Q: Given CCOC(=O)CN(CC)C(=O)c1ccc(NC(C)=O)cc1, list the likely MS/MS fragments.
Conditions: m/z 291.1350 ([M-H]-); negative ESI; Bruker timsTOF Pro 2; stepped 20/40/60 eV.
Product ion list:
118.030 : 0.20 [C7H4NO-], 133.054 : 0.61 [C8H7NO-], 175.088 : 0.26 [C10H11N2O-], 189.067 : 0.31 [C10H9N2O2-], 216.054 : 0.11 [C11H8N2O3-], 217.098 : 0.30 [C12H13N2O2-]
245.094 : 0.24 [C13H13N2O3-], 291.136 : 1.00 [C15H19N2O4-]
